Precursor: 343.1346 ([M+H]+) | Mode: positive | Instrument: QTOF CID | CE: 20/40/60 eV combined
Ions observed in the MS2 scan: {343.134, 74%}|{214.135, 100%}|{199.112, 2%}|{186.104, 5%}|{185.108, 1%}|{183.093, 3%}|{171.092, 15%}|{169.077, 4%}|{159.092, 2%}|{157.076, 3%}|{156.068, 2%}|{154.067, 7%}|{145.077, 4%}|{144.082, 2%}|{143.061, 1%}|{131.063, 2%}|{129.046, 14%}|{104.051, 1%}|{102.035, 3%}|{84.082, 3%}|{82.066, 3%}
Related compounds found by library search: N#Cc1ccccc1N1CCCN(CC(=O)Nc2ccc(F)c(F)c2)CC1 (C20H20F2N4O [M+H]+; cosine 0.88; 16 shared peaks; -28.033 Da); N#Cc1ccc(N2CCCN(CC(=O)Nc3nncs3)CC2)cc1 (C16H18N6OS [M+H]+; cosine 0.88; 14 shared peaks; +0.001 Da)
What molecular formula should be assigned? C16H18N6OS
Precursor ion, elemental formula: C16H19N6OS+
Structure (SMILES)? N#Cc1ccccc1N1CCCN(CC(=O)Nc2nncs2)CC1
Proposed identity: 2-[4-(2-cyanophenyl)-1,4-diazepan-1-yl]-N-(1,3,4-thiadiazol-2-yl)acetamide
